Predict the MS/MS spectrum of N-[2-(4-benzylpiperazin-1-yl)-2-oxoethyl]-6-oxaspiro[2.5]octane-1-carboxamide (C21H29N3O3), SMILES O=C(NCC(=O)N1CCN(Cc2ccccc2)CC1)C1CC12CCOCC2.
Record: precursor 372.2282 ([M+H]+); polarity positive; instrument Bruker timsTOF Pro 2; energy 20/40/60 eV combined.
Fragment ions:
177.139;1000
91.055;721
372.229;686
93.071;226
77.039;186
139.076;150
234.161;143
196.097;64
